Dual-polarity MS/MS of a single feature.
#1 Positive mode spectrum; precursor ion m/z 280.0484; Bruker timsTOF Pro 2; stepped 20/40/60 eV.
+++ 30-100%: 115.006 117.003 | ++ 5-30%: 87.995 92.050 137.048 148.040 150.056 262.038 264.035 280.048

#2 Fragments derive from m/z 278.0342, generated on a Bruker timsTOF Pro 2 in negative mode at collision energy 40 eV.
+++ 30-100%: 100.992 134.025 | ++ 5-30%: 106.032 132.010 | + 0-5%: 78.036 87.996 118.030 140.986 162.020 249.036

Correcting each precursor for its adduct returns 279.0411 from 280.0484 as [M+H]+, 279.0415 from 278.0342 as [M-H]-.
formula: C12H10ClN3O3
fragments: from the [M-H]- precursor, 140.986 C5H2ClN2O-, 134.025 C7H4NO2-, 132.010 C7H2NO2-, 100.992 C3H2ClN2-
smiles: O=C(Cn1cc(Cl)cn1)Nc1ccc2c(c1)OCO2
